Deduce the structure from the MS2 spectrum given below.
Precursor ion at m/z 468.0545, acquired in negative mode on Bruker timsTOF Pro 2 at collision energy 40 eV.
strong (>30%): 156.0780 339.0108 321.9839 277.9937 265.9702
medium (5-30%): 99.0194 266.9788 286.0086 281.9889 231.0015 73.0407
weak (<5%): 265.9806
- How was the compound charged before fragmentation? [M+HCOO]-
- Monoisotopic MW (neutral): 423.0553
- Interpret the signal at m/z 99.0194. C3H3N2O2-
- Neutral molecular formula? C19H16Cl2FN3O3
- SMILES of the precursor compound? NC(=O)CN1CCN(C(=O)c2ccc(F)cc2-c2ccc(Cl)c(Cl)c2)CC1=O
